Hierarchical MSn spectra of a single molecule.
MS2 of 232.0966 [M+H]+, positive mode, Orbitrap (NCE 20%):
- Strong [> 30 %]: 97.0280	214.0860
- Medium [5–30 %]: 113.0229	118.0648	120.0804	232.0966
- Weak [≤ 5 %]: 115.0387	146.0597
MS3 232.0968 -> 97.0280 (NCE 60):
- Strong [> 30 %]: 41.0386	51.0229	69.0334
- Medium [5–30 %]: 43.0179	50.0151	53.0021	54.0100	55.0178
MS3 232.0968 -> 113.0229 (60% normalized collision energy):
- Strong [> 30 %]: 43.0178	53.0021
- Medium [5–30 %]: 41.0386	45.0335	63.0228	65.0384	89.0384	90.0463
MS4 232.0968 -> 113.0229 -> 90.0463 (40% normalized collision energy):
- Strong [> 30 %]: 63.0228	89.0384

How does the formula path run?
C13H14NO3+ -(C8H9NO)-> C5H5O2+
C13H14NO3+ -(C8H9N)-> C5H5O3+
1. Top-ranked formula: C13H13NO3
2. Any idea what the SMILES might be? O=C(O)C1(C(=O)N2Cc3ccccc3C2)CC1
